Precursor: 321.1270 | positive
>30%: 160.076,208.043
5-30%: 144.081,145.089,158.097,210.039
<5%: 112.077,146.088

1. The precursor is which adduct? [M+H]+
2. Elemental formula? C16H20N2O3S
3. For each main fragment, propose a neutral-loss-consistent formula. 208.043 C10H10NO2S+, 145.089 C10H11N+, 144.081 C10H10N+, 112.077 C6H10NO+
4. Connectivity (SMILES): C1CC12COCCN2S(=O)(=O)c1c(C)n(C)c2ccccc12
5. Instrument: Bruker timsTOF Pro 2
6. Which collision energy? 20 eV
7. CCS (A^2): 165.9
